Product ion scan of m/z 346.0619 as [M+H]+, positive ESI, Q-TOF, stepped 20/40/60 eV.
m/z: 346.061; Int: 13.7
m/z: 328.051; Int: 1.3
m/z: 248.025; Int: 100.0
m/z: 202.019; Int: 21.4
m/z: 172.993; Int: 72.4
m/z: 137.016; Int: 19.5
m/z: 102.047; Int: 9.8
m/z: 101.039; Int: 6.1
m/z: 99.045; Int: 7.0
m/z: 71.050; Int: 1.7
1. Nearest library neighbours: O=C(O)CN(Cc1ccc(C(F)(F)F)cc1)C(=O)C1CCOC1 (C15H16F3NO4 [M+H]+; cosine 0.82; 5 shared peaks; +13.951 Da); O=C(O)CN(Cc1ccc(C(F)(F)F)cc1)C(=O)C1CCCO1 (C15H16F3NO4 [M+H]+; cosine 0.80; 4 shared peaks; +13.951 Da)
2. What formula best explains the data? C15H17Cl2NO4
3. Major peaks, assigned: 248.025 C10H12Cl2NO2+; 202.019 C9H10Cl2N+; 172.993 C8H7Cl2+; 137.016 C8H6Cl+; 102.047 C8H6+
4. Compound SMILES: O=C(O)CN(CCc1ccc(Cl)cc1Cl)C(=O)C1CCOC1
5. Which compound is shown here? 2-{N-[2-(2,4-dichlorophenyl)ethyl]-1-(oxolan-3-yl)formamido}acetic acid
